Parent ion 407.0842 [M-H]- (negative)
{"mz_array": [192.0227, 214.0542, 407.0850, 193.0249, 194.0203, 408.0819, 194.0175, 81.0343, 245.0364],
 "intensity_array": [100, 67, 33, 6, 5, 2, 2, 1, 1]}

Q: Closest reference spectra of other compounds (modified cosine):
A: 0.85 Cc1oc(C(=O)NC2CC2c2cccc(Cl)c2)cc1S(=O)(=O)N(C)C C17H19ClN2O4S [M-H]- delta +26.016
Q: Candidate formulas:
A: C12H27Cl2N4O3PS (-0.9 ppm), C19H21ClN2O4S (+1.0 ppm), C10H25N4O7PS2 (+3.1 ppm), C14H18ClF5N2O4 (+9.7 ppm); 226 CHNOPSFCl formulas within 10 ppm
Q: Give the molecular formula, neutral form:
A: C19H21ClN2O4S
Q: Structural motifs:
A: amide; sulfonamide; benzene ring; pyrrolidine; furan; aryl chloride
Q: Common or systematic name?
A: N-[2-(3-chlorophenyl)cyclopropyl]-5-methyl-4-(pyrrolidine-1-sulfonyl)furan-2-carboxamide
Q: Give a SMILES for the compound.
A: Cc1oc(C(=O)NC2CC2c2cccc(Cl)c2)cc1S(=O)(=O)N1CCCC1
Q: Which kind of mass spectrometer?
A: Bruker timsTOF Pro 2
Q: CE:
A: 20 eV
Q: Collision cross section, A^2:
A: 195.9
